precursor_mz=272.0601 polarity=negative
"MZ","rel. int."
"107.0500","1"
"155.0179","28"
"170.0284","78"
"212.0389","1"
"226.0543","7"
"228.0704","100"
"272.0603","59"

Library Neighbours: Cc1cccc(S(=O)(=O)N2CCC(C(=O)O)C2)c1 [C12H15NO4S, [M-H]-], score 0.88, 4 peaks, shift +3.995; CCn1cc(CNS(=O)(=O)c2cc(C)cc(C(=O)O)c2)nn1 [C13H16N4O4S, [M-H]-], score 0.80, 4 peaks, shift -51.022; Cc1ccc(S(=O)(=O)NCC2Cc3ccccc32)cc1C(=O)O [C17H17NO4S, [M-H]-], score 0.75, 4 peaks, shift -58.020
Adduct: [M-H]-
Candidate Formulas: C9H9F2N5O3 (+0.1 ppm), C11H15NO5S (+1.0 ppm), C9H17F2NO2S2 (+1.8 ppm), C10H16N3O2PS (-9.9 ppm); 33 CHNOPSFCl formulas within 10 ppm
Formula: C11H15NO5S
Fragments: 228.0704 C10H14NO3S-; 226.0543 C10H12NO3S-; 170.0284 C7H8NO2S-; 155.0179 C7H7O2S-
Smiles: S(=O)(=O)(NCC(C)O)c1cc(C(=O)O)ccc1C
Name: 3-[(2-hydroxypropyl)sulfamoyl]-4-methylbenzoic acid
Instrument: Bruker timsTOF Pro 2
Collision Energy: 20 eV
Ccs: 156.2
